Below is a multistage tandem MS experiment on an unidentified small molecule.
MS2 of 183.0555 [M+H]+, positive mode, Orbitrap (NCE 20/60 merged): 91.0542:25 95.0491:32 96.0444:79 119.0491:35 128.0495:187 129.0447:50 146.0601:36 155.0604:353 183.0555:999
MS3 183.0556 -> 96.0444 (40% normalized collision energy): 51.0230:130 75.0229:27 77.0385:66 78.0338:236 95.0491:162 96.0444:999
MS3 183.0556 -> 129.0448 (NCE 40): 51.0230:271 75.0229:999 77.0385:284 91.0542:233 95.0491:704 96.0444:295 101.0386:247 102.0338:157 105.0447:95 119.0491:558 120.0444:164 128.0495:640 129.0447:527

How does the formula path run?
C11H7N2O+ -(C3H2O)-> C8H5N2+
What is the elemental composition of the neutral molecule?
C11H6N2O
State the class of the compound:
Carbonyl compounds
Proposed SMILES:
n1cccc2c1C(=O)c1ncccc1-2
What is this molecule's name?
1,8-Diazafluoren-9-one
